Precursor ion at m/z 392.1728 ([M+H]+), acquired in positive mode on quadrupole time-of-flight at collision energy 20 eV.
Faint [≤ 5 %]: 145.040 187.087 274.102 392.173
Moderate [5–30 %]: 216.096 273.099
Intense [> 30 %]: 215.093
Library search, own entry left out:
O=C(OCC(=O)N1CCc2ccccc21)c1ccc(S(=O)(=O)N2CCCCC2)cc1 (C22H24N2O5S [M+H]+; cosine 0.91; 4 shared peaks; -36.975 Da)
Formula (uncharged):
C21H21N5O3
Assign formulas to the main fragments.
273.099 C13H13N4O3+; 215.093 C11H11N4O+
Substructures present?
ester; amide; benzene ring
Compound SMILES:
O=C(Cn1nnc(-c2cccc(C(=O)OC(C)C)c2)n1)N1CCc2ccccc21
